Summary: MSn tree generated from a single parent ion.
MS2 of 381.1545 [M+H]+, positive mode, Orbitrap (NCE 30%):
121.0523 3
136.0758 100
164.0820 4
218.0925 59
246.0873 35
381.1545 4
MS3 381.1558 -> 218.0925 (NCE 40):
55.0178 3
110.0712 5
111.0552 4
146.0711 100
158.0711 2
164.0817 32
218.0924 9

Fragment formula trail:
C20H21N4O4+ -(C9H9NO2)-> C11H12N3O2+
Question: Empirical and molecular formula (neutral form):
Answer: C20H20N4O4
Question: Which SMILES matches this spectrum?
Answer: COc1ccccc1N1CC(C(=O)N2CCC(=O)Nc3ccncc32)CC1=O
